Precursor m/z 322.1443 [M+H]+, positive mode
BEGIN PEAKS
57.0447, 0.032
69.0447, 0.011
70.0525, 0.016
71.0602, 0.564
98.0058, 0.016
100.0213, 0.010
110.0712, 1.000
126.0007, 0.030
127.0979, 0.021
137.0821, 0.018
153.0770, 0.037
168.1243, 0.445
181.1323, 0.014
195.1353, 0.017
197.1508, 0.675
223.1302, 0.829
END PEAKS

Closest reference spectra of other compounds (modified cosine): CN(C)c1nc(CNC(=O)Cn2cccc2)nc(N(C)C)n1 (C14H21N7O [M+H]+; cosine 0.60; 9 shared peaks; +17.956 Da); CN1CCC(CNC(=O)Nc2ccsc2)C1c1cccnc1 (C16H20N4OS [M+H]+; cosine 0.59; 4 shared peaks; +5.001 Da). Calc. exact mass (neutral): 321.1372. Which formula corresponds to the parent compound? C13H19N7OS. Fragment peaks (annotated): 223.1302 C9H15N6O+; 197.1508 C8H17N6+; 168.1243 C7H14N5+; 126.0007 C5H4NOS+; 57.0447 C2H5N2+. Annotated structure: CN(C)c1nc(CNC(=O)Nc2cccs2)nc(N(C)C)n1. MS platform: Orbitrap ID-X. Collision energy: NCE 60%.
